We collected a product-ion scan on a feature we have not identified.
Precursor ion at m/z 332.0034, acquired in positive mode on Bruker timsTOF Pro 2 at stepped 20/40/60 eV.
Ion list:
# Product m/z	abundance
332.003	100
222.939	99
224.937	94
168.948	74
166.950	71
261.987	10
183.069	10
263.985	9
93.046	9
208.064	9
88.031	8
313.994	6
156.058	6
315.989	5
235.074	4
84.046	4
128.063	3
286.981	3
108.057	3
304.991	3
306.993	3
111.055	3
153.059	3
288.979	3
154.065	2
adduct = [M+H]+
formula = C14H10BrN3O2
smiles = O=C(NCc1cncnc1)c1cc2cc(Br)ccc2o1
